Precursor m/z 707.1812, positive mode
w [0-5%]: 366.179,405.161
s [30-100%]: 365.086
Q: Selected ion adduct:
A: [2M+Na]+
Q: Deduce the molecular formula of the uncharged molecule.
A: C14H16F2N4O2S
Q: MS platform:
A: Bruker timsTOF Pro 2
Q: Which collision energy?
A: 40 eV
Q: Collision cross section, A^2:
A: 253.8
